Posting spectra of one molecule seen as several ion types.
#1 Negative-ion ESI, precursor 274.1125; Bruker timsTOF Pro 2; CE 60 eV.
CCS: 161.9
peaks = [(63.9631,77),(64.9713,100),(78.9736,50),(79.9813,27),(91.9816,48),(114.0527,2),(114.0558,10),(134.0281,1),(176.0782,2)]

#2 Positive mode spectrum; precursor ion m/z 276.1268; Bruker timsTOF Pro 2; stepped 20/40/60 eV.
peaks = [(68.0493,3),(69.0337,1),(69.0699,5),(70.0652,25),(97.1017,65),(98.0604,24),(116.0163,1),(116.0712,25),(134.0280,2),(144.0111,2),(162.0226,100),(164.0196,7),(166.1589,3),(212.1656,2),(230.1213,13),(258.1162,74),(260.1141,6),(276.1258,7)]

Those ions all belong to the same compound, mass 275.1198 from 274.1125 as [M-H]-; 275.1195 from 276.1268 as [M+H]+.
Molecular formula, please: C12H21NO4S
List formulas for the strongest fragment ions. from the [M+H]+ precursor, 258.1162 C12H20NO3S+, 162.0226 C5H8NO3S+, 116.0712 C5H10NO2+, 97.1017 C7H13+, 70.0652 C4H8N+
SMILES: O=C(O)C1CCN(S(=O)(=O)CC2CCCCC2)C1
